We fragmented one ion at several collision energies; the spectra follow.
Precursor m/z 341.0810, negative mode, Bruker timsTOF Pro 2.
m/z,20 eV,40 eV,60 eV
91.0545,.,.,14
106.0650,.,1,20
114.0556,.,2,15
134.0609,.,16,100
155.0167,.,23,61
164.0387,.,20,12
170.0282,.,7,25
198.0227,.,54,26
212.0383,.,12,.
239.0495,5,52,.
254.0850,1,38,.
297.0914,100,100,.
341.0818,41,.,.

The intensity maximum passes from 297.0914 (C13H17N2O4S-) at low energy to 134.0609 (C8H8NO-) at high energy.
Ion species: [M-H]-. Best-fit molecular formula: C14H18N2O6S. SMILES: Cc1cc(C(N)=O)cc(S(=O)(=O)N2CCOCC2CC(=O)O)c1.
